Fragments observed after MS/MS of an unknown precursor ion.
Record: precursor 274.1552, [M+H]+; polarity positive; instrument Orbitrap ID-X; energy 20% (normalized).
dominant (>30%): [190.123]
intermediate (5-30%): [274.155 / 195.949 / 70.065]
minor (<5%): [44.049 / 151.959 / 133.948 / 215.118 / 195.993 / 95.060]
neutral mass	273.1477
fragments	190.123 C12H16NO+, 70.065 C4H8N+, 44.049 C2H6N+
formula	C15H19N3O2
smiles	Cc1nc(CN2CCC(c3ccc(O)cc3)CC2)no1
name	4-{1-[(5-methyl-1,2,4-oxadiazol-3-yl)methyl]piperidin-4-yl}phenol
